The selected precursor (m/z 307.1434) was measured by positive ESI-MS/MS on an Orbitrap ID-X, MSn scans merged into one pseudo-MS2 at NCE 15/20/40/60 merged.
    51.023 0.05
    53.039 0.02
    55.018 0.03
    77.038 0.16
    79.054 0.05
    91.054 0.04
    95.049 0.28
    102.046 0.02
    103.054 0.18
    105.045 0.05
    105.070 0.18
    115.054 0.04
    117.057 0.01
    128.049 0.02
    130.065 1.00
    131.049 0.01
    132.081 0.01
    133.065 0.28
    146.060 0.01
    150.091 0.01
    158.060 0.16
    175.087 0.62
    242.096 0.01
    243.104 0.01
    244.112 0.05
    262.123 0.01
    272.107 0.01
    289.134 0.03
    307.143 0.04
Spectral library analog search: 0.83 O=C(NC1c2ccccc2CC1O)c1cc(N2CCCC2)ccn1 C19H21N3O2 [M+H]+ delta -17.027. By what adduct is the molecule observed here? [M+H]+. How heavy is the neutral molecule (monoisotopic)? 306.1368. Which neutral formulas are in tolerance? C9H16F2N8O2 (-1.0 ppm), C19H18N2O2 (-2.3 ppm), C12H23FN4S2 (+4.3 ppm), C13H23ClN2O4 (+4.9 ppm); 16 CHNOPSFCl formulas within 5 ppm. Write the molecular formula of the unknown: C19H18N2O2. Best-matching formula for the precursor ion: C19H19N2O2+. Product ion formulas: 175.087 C10H11N2O+; 133.065 C9H9O+; 130.065 C9H8N+. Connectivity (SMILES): O=C(Cc1c[nH]c2ccccc12)NC1c2ccccc2CC1O.
